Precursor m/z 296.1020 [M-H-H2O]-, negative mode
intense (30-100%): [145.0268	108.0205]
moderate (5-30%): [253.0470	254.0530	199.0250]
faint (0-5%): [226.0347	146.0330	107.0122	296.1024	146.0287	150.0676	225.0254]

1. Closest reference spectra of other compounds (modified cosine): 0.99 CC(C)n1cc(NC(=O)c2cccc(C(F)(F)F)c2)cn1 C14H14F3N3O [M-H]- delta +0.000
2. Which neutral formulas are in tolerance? C16H20ClF2NO (-1.0 ppm), C14H16F3N3O2 (+1.2 ppm), C12H13N9O2 (+2.0 ppm), C17H15F2N3O (+4.8 ppm); 43 CHNOPSFCl formulas within 10 ppm
3. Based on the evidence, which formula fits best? C14H16F3N3O2
4. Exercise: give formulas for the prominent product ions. 253.0470 C11H6F3N3O-; 199.0250 C9H4F3NO-; 145.0268 C7H4F3-; 108.0205 C4H2N3O-
5. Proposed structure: CCNC(=O)N1CCNC(=O)C1c1ccccc1C(F)(F)F
6. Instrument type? Bruker timsTOF Pro 2
7. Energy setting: 40 eV
8. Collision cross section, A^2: 170.4
